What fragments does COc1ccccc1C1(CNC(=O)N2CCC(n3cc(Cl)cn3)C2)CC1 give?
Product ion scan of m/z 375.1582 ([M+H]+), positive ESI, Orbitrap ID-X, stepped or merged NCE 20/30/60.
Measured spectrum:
198.0429[100] <C8H9ClN3O+>,161.0961[88] <C11H13O+>,172.0638[75] <C7H11ClN3+>,
70.0652[58] <C4H8N+>,105.0700[25] <C8H9+>,215.0696[19] <C8H12ClN4O+>,
155.0371[19] <C7H8ClN2+>,91.0543[19] <C7H7+>,204.1021[16] <C12H14NO2+>,
146.0727[14],103.0058[11] <C3H4ClN2+>,375.1582[9] <C19H24ClN4O2+>
